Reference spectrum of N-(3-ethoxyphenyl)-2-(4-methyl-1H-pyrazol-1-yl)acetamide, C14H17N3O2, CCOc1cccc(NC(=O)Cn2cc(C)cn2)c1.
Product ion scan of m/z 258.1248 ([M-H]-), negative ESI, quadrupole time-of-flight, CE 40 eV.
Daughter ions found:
81.0460 8 C4H5N2-
107.0376 21 C6H5NO-
108.0462 3 C6H6NO-
121.0403 6 C6H5N2O-
134.0241 100 C7H4NO2-
136.0765 5 C8H10NO-
Ion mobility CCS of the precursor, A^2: 168.2
